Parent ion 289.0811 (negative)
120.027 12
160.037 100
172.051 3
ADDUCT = [M-H]-
FORMULA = C12H13F3N2O3
FRAGMENTS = 160.037 C7H5F3N-
SMILES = COC(=O)CNC(=O)CNc1cccc(C(F)(F)F)c1
INSTRUMENT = Bruker timsTOF Pro 2
COLLISION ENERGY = 40 eV
CCS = 167.9
